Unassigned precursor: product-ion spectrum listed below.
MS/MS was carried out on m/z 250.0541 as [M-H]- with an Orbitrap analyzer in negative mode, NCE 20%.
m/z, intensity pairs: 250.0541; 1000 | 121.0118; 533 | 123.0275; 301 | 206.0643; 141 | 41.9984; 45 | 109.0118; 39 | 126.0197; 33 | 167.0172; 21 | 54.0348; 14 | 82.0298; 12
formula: C12H13NO3S
smiles: O=C(NC1(C(=O)O)CC1)c1cc2c(s1)CCC2
